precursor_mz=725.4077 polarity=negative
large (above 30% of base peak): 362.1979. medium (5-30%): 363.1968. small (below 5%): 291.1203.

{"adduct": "[2M-H]-", "formula": "C21H25N5O", "precursor_ion": "C42H49N10O2-", "instrument": "Bruker timsTOF Pro 2", "collision_energy": "20/40/60 eV combined"}
